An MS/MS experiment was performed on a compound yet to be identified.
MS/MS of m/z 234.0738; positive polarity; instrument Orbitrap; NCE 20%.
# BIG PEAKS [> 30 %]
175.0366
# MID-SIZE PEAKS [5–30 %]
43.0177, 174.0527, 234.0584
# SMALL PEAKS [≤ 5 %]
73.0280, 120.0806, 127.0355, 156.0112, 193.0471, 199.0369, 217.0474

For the [M+H]+ case the neutral comes to 234.0738 - 1.0073 = 233.0665 Da.
Accurate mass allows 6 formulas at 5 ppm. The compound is C10H10F3NO2 (+0.7 ppm, 5 rings plus double bonds).
Going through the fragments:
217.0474 C10H8F3O2+, loss of ammonia (H3N)
174.0527 C8H7F3N+, loss of acetic acid (C2H4O2)
43.0177 C2H3O+, loss of C8H8F3NO
Here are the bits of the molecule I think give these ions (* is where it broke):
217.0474 *C(CC(=O)O)c1ccc(C(F)(F)F)cc1
174.0527 *C(N)c1ccc(C(F)(F)F)cc1
The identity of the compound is NC(CC(=O)O)c1ccc(C(F)(F)F)cc1, formula C10H10F3NO2.
